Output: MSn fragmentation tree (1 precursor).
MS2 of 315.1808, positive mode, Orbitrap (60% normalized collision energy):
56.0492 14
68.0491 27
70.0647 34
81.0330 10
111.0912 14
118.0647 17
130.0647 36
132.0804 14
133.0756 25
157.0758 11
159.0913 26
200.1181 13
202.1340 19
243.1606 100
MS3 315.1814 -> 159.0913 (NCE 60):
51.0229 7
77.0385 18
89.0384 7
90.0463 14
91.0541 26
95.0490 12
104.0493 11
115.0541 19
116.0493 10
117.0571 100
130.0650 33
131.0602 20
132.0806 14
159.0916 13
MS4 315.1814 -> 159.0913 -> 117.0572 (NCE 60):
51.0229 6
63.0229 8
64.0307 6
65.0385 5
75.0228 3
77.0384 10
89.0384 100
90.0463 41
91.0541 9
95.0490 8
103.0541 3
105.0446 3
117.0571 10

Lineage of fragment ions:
C17H23N4O2+ -(C7H12N2O2)-> C10H11N2+ -(C2H4N)-> C8H7N+
1. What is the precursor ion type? [M+H]+
2. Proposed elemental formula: C17H22N4O2
3. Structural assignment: CCOC(=O)N1CCN(c2cc(C)nn2-c2ccccc2)CC1
4. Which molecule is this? Ethyl 4-(3-methyl-1-phenyl-1H-pyrazol-5-yl)piperazine-1-carboxylate
